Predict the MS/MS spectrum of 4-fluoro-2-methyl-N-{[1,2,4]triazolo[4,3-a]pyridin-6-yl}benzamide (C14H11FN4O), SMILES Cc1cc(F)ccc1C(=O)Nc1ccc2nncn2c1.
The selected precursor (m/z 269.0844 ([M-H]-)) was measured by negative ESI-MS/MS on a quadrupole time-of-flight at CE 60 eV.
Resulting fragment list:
minor [below 5%]: [90.037 135.027]
intermediate [5-30%]: [77.015 78.022 81.034 92.025 106.041 108.020 116.024 119.035 132.043 159.030 159.037]
dominant [above 30% of base peak]: [89.040 109.046 133.052]
